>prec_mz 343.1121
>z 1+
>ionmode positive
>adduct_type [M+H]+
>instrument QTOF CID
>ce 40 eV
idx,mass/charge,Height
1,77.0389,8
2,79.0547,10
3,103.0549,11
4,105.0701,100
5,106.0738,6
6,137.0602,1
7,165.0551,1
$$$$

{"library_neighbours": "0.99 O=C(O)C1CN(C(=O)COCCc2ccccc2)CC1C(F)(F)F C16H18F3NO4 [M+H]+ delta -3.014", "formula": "C18H18N2O3S", "precursor_ion": "C18H19N2O3S+", "diagnostic_ions": "77.0389 = phenyl", "groups": "methoxy, thioether, benzene ring", "smiles": "COc1cc(OC)cc(-c2nnc(SCCc3ccccc3)o2)c1"}
